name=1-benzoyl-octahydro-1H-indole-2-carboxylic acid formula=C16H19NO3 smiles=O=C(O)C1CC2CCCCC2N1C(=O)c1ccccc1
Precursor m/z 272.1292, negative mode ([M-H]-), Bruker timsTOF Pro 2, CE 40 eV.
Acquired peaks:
<peakList>
<ion m_z="77.0398" int="1000"/>
<ion m_z="105.0334" int="46"/>
<ion m_z="119.0505" int="127"/>
<ion m_z="144.0451" int="509"/>
<ion m_z="146.0603" int="165"/>
<ion m_z="198.1249" int="71"/>
<ion m_z="198.1299" int="182"/>
<ion m_z="208.1128" int="48"/>
<ion m_z="228.1392" int="52"/>
</peakList>
Ion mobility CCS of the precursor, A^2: 166.4
